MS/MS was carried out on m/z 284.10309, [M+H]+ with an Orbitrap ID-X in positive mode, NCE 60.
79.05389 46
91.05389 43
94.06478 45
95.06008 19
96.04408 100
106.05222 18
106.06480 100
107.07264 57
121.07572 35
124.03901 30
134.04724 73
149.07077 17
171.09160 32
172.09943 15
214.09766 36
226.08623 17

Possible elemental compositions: C15H13N3O3 (+0.4 ppm), C7H14F5N3O3 (+1.0 ppm), C8H13N9OS (-2.0 ppm); 13 CHNOPSFCl formulas within 5 ppm. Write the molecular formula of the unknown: C15H13N3O3. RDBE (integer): 11. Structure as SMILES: c1(-c2ccc(O)cc2O)n[nH]c(=O)n1-c1ccc(C)cc1.
